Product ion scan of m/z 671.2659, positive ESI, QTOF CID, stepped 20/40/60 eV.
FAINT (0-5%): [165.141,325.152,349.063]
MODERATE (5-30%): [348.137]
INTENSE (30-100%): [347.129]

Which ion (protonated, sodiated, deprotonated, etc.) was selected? [2M+Na]+
What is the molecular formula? C18H17FN4O
Formula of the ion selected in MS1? C36H34F2N8NaO2+
